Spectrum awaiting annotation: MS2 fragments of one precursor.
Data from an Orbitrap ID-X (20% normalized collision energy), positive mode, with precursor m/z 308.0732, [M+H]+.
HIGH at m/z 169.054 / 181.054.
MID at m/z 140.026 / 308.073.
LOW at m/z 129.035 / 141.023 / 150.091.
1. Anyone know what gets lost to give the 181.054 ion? C6H6ClN
2. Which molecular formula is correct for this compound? C13H14ClN5S
3. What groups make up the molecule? aniline nitrogen; nitrile; thioether; benzene ring; aryl chloride
4. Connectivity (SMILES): CCn1c(CNc2ccc(Cl)cc2)nnc1SCC#N
